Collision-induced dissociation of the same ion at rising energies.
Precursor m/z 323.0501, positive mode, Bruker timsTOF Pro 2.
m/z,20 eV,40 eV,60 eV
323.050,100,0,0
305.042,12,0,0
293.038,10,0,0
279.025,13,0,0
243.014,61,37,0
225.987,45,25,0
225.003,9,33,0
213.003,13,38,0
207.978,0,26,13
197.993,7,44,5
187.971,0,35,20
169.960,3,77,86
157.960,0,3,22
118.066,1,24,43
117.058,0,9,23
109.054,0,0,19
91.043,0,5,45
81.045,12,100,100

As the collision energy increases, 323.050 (C13H16BrN4O+) gives way to 81.045 (C4H5N2+) as the dominant ion.
Adduct: [M+H]+. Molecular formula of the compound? C13H15BrN4O. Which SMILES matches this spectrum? Brc1cncc(C2OCCC2NCc2cc[nH]n2)c1.
